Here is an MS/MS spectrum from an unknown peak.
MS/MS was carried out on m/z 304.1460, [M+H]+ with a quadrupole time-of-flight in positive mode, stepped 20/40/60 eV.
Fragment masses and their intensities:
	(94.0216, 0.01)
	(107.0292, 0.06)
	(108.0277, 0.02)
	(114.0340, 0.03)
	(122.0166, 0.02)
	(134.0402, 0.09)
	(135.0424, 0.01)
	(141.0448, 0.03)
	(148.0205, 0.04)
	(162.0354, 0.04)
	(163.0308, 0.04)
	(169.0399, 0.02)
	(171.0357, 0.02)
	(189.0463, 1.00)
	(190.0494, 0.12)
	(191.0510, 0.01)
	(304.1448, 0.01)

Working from [M+H]+: M = 304.1460 - 1.0073 = 303.1387 Da.
A 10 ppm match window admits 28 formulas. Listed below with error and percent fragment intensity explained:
C7H20F2N7O2P +1.0 ppm, 80%
C16H18FN3O2 +1.4 ppm, 91%
C9H15F2N9O +6.5 ppm, 80%
C11H21N5O3S +7.3 ppm, 80%
Of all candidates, C16H18FN3O2 explains the product ions best (+1.4 ppm, RDBE 9).
Top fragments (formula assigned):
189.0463 C10H6FN2O+, loss of C6H13NO
162.0354 C9H5FNO+, loss of C7H14N2O
148.0205 C8H3FNO+, loss of C8H16N2O
141.0448 C9H5N2+, loss of C7H14FNO2
134.0402 C8H5FN+, loss of C8H14N2O2
107.0292 C7H4F+, loss of C9H15N3O2
The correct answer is 2-fluoro-N-[2-(oxolan-3-yl)ethyl]-6-(1H-pyrazol-1-yl)benzamide, C16H18FN3O2, SMILES O=C(NCCC1CCOC1)c1c(F)cccc1-n1cccn1.
